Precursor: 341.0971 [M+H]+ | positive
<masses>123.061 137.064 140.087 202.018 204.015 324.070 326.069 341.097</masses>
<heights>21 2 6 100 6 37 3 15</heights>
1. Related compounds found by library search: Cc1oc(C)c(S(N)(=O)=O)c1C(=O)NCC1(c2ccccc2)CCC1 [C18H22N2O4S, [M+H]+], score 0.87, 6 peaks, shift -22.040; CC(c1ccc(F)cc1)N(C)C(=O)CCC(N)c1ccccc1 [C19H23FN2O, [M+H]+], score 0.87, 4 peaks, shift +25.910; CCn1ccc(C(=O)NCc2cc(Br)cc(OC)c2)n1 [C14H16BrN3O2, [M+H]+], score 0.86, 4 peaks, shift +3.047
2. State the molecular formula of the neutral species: C15H17FN2O4S
3. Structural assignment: Cc1oc(C)c(S(N)(=O)=O)c1C(=O)NCCc1ccc(F)cc1
4. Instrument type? Bruker timsTOF Pro 2
5. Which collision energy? 20 eV
6. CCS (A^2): 172.4
